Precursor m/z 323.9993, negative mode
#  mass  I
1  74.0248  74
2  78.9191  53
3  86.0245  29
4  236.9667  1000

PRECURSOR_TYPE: [M-H]-. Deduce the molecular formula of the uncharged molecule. C12H12BrN3O3. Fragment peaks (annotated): 236.9667 C9H6BrN2O-; 78.9191 Br-; 74.0248 C2H4NO2-. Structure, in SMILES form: O=C(CO)NCCc1nc(-c2cccc(Br)c2)no1. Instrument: Bruker timsTOF Pro 2. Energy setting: stepped 20/40/60 eV. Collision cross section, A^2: 183.9.
